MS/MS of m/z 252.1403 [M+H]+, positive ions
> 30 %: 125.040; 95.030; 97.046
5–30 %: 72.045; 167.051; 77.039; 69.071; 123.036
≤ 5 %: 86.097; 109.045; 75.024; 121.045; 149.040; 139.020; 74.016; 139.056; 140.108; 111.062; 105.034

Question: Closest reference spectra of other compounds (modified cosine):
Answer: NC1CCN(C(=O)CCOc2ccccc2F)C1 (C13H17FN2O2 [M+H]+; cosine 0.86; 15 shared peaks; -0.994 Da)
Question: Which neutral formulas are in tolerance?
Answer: C7H18FN7S (+0.7 ppm), C14H18FNO2 (+3.5 ppm), C9H19ClFN5 (+6.9 ppm); 8 CHNOPSFCl formulas within 10 ppm
Question: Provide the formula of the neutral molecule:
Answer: C14H18FNO2
Question: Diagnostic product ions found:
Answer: 109.045 = fluorobenzyl
Question: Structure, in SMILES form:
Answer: C(CC(=O)NC1CCCC1)Oc1ccc(F)cc1
Question: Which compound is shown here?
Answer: N-cyclopentyl-3-(4-fluorophenoxy)propanamide
Question: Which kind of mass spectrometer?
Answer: Bruker timsTOF Pro 2
Question: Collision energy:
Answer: 40 eV
